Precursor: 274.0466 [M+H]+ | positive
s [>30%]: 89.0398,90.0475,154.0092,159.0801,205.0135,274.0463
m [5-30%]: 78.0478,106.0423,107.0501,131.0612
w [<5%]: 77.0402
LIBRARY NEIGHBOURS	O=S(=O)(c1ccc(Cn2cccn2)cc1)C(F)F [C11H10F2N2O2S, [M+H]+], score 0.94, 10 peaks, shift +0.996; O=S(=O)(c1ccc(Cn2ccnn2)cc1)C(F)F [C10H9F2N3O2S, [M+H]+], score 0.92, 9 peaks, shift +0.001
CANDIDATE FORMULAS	C11H13FNO2PS (+1.7 ppm), C10H9F2N3O2S (+3.6 ppm), C12H8ClN5O (-8.8 ppm); 38 CHNOPSFCl formulas within 10 ppm
FORMULA	C10H9F2N3O2S
FRAGMENTS	205.0135 C8H7F2O2S+
RDBE	7
SMILES	O=S(=O)(c1ccc(Cn2cncn2)cc1)C(F)F
INSTRUMENT	Bruker timsTOF Pro 2
COLLISION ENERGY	stepped 20/40/60 eV
CCS	164.7
